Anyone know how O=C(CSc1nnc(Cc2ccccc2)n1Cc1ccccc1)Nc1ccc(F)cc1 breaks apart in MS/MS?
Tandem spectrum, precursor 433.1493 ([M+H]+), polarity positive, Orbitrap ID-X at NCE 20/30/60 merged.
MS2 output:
(65.0383, 39) | (91.0539, 1000) C7H7+ | (204.0589, 55) C10H10N3S+ | (232.0539, 125) C11H10N3OS+ | (294.1060, 62) C17H16N3S+ | (322.1006, 120) C18H16N3OS+ | (433.1487, 206) C24H22FN4OS+
